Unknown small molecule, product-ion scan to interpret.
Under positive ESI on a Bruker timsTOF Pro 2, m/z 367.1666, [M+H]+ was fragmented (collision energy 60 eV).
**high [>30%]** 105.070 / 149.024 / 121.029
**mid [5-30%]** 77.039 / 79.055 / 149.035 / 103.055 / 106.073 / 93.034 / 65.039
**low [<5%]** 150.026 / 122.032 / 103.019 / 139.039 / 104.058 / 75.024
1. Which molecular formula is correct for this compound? C21H22N2O4
2. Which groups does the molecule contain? carboxylic acid, amide, benzene ring, piperazine
3. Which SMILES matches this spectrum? Cc1ccccc1CC(=O)N1CCN(C(=O)c2ccc(C(=O)O)cc2)CC1
